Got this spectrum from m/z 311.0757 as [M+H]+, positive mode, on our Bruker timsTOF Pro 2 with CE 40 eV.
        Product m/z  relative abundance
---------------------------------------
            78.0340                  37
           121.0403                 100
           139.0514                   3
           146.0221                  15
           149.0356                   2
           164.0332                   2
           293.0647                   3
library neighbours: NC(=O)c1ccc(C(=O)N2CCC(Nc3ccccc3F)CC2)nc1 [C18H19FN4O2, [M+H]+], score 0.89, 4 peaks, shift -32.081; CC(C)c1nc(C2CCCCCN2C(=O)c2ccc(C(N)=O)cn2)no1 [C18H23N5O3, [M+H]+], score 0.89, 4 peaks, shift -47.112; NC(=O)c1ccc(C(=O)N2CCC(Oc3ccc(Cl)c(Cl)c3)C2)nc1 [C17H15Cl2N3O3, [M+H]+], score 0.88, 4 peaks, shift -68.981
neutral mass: 310.0678
candidate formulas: C12H16F2O5S (-0.7 ppm), C13H9F3N4O2 (+2.1 ppm), C9H14F4O7 (+2.8 ppm); 67 CHNOPSFCl formulas within 10 ppm
formula: C13H9F3N4O2
smiles: NC(=O)c1ccc(C(=O)Nc2cc(C(F)(F)F)ccn2)nc1
